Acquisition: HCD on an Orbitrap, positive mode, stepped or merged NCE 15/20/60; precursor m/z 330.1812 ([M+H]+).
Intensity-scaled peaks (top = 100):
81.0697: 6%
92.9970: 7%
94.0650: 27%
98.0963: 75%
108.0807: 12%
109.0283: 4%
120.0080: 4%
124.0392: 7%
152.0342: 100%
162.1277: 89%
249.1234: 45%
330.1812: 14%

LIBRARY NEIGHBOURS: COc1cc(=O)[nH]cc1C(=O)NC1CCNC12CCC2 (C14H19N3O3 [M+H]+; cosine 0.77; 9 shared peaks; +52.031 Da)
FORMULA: C18H23N3O3
RDBE: 9
SMILES: COc1cc(=O)[nH]cc1C(=O)N1CCCCCC1c1cccn1C
